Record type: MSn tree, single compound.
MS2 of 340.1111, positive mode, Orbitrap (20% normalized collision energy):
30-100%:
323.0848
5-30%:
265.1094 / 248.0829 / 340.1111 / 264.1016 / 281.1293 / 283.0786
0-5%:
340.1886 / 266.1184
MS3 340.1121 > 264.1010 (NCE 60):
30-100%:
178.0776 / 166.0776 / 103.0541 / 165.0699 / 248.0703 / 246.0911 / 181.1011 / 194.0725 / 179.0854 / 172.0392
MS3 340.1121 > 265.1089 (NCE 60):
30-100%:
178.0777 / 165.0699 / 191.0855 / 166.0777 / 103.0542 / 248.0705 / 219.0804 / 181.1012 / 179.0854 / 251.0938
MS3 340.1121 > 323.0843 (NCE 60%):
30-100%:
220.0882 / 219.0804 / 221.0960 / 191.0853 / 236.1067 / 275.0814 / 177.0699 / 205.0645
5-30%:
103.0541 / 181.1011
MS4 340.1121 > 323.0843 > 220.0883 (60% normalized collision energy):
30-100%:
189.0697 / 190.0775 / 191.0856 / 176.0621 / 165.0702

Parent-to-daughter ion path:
C18H18N3O2S+ -(CH4N2S)-> C17H14NO2+
C18H18N3O2S+ -(CH3N2S)-> C17H15NO2+
C18H18N3O2S+ -(H3N)-> C18H15N2O2S+ -(C2H3N2OS)-> C16H12O+
- Which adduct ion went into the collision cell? [M+H]+
- Which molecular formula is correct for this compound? C18H17N3O2S
- In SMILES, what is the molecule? COc1cc2c(-c3ccccc3)c(C)oc2cc1C=NNC(N)=S
